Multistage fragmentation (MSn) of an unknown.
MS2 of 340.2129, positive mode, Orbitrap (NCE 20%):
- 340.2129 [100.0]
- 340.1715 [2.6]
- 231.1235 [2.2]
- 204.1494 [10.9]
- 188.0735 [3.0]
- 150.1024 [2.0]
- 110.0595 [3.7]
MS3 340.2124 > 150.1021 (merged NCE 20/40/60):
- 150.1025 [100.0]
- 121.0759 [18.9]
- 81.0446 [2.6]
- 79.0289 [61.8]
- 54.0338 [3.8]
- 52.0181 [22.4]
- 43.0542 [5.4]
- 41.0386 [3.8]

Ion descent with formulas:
C19H26N5O+ -(C11H14N2O)-> C8H12N3+
1. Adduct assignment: [M+H]+
2. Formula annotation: C19H25N5O
3. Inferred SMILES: CC(C)c1nccc(N2CCC(COc3ccc(C4CC4)nn3)C2)n1
